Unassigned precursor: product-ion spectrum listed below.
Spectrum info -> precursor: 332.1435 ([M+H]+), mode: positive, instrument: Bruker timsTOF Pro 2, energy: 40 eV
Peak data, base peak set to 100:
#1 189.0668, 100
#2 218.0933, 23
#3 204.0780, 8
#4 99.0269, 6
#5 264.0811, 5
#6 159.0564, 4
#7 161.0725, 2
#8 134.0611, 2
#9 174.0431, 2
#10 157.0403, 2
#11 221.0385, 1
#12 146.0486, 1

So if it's [M+H]+, the molecule itself is 332.1435 - 1.0073 = 331.1362 Da.
Elemental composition C17H21N3O2S (+2.3 ppm, RDBE 9), picked from 55 formulas within 10 ppm.
Fragment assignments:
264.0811 C12H14N3O2S+, loss of C5H8
218.0933 C11H12N3O2+, loss of C6H10S
204.0780 C10H10N3O2+, loss of C7H12S
189.0668 C10H9N2O2+, loss of C7H13NS
159.0564 C9H7N2O+, loss of C8H15NOS
99.0269 C5H7S+, loss of C12H15N3O2
Conclusion: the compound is COC(=O)c1cnc2c(CN3CCSCC3C3CC3)cccn12, formula C17H21N3O2S.
